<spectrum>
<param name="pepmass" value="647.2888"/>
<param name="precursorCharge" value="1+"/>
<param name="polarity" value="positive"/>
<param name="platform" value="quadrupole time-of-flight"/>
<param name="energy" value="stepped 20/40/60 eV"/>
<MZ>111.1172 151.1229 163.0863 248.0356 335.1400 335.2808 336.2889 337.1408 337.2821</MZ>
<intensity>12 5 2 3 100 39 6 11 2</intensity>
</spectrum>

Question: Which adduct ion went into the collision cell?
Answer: [2M+Na]+
Question: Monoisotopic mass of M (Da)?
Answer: 312.1508
Question: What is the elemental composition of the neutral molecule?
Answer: C15H24N2O3S
Question: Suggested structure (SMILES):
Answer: CCC(C)(C)NC(=O)NC(CS(C)(=O)=O)c1ccccc1
